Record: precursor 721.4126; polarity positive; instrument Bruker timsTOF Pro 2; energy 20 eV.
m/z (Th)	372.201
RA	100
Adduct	[2M+Na]+
Neutral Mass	349.2114
Formula	C17H27N5O3
Precursor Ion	C34H54N10NaO6+
Fragments	372.201 C17H27N5NaO3+
